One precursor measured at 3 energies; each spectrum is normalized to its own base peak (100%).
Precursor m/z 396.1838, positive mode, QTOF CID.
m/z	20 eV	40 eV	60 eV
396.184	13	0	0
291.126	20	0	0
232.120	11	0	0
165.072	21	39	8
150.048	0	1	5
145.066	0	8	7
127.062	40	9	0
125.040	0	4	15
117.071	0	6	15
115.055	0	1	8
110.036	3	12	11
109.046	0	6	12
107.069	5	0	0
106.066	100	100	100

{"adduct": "[M+H]+", "fragments": "291.126 C14H16FN4O2+, 165.072 C10H10FO+, 125.040 C7H6FO+, 109.046 C7H6F+", "formula": "C21H22FN5O2", "smiles": "N(C(=O)Nc1ccn(CCc2ccncc2)n1)C1CCCOc2c(F)cccc21"}
